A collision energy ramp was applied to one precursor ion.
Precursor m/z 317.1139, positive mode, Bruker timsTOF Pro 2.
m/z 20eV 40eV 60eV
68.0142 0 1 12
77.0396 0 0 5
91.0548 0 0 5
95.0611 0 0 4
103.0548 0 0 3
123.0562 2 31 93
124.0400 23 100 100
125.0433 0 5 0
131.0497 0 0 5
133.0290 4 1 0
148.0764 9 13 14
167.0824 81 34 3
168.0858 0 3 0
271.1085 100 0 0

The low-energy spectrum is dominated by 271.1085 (C15H15N2O3+), the high-energy spectrum by 124.0400 (C6H6NO2+).
- How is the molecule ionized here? [M+H]+
- What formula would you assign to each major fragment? 271.1085 C15H15N2O3+, 167.0824 C8H11N2O2+, 148.0764 C9H10NO+, 124.0400 C6H6NO2+, 123.0562 C6H7N2O+, 68.0142 C3H2NO+
- Give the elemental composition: C16H16N2O5
- SMILES: CCc1ocnc1C(=O)N1CCOc2ccccc2C1C(=O)O
